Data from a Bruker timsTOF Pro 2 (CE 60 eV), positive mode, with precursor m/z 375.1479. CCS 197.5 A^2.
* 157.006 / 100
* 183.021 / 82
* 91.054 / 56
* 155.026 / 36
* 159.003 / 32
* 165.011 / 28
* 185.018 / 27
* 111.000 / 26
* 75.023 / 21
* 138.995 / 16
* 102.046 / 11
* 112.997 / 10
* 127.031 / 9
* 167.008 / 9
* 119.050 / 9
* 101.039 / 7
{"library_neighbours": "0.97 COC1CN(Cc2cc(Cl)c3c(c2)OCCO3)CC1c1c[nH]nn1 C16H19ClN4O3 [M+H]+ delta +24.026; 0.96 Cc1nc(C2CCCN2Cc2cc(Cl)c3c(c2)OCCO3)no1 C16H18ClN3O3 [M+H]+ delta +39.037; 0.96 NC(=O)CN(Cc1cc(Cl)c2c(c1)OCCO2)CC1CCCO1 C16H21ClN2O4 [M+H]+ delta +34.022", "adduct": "[M+H]+", "neutral_mass": "374.1397", "formula": "C20H23ClN2O3", "precursor_ion": "C20H24ClN2O3+", "groups": "amide; secondary amine; benzene ring; aryl chloride", "smiles": "CCCC(=O)Nc1cccc(CNCc2cc(Cl)c3c(c2)OCCO3)c1", "name": "N-[3-({[(8-chloro-2,3-dihydro-1,4-benzodioxin-6-yl)methyl]amino}methyl)phenyl]butanamide"}
